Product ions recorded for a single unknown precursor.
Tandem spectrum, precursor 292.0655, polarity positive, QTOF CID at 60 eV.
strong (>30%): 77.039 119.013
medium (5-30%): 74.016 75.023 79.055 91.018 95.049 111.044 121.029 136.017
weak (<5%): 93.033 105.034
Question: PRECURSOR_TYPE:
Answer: [M+H]+
Question: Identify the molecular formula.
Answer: C11H14FNO5S
Question: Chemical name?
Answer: 4-[(2-fluoroethyl)(methyl)sulfamoyl]-3-methoxybenzoic acid
Question: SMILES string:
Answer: COc1cc(C(=O)O)ccc1S(=O)(=O)N(C)CCF
